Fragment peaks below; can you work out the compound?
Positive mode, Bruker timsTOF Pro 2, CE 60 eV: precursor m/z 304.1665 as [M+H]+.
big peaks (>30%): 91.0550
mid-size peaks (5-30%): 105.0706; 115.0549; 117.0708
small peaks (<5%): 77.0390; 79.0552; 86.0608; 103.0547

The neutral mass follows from [M+H]+ as 304.1665 - 1.0073 = 303.1592 Da.
21 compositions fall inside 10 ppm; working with C16H21N3O3 (+3.1 ppm; RDBE 8).
Candidate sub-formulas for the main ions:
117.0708 C9H9+, loss of C7H13N3O3
115.0549 C9H7+, loss of C7H15N3O3
105.0706 C8H9+, loss of C8H13N3O3
91.0550 C7H7+, loss of C9H15N3O3; benzyl/tropylium
Substructures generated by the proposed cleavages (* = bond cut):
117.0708 *CC(*)Cc1ccccc1
115.0549 *CC(*)Cc1ccccc1
105.0706 *C(*)Cc1ccccc1
91.0550 *Cc1ccccc1
Answer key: 3-(5-ethyl-3-methyl-1,2-oxazol-4-yl)-1-[(2S)-1-hydroxy-3-phenylpropan-2-yl]urea (C16H21N3O3); SMILES OCC(Cc1ccccc1)NC(=O)Nc1c(C)noc1CC
